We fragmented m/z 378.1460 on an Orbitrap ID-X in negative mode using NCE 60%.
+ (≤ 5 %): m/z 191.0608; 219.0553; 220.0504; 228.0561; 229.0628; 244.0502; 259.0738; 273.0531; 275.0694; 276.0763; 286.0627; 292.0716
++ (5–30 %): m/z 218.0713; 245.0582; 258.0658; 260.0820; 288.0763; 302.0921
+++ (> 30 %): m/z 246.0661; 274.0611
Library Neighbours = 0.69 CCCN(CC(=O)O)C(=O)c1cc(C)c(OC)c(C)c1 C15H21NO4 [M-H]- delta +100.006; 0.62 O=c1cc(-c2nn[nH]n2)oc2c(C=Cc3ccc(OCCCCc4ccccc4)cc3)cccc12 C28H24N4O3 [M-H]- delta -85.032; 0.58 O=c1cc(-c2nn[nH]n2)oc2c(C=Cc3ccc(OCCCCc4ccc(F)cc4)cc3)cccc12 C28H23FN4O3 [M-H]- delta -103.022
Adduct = [M-H]-
Candidate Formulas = C21H21N3O4 (+0.2 ppm), C18H22FN3O5 (-2.8 ppm), C12H27ClFN3O7 (+3.0 ppm), C11H27FN3O8P (+3.4 ppm); 46 CHNOPSFCl formulas within 5 ppm
Formula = C21H21N3O4
Fragments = 274.0611 C16H8N3O2-, 260.0820 C16H10N3O-, 246.0661 C15H8N3O-
Class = Organoheterocyclic compounds > Diazanaphthalenes > Benzodiazines
Smiles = C#Cc1cccc(Nc2ncnc3cc(OCCOC)c(OCCO)cc23)c1
